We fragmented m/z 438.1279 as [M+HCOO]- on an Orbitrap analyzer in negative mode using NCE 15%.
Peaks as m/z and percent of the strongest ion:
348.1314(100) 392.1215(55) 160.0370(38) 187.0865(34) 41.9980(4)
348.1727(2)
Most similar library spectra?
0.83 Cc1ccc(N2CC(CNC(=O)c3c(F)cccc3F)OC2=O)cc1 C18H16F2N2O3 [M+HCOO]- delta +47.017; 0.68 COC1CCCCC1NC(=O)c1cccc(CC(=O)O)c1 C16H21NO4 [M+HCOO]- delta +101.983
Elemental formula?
C19H18F3N3O3
Which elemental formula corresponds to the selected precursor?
C20H19F3N3O5-
Major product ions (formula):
392.1215 C19H17F3N3O3-, 348.1314 C18H17F3N3O-, 41.9980 CNO-
Which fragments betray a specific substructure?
41.9980 = cyanate
How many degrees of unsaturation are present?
11
Structure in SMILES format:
Cc1ccc(N2CC(CNC(=O)Nc3ccccc3C(F)(F)F)OC2=O)cc1
